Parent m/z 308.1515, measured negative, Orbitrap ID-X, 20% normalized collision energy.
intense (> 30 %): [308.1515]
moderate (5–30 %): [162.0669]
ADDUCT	[M-H]-
NEUTRAL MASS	309.1590
FORMULA	C17H19N5O
SMILES	[nH]1nc(NC(=O)c2cc(C#N)cc(N(C)C)c2)c(C)c1C1CC1
